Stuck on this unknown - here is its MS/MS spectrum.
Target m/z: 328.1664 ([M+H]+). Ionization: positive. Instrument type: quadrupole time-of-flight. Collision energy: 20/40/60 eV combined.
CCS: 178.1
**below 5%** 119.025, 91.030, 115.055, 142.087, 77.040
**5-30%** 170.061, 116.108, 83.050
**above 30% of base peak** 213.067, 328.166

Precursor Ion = C18H22N3O3+
Formula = C18H21N3O3
Rdbe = 10
Smiles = CN(CC1CCOC1)C(=O)Nc1cccc(Oc2ccccc2)n1
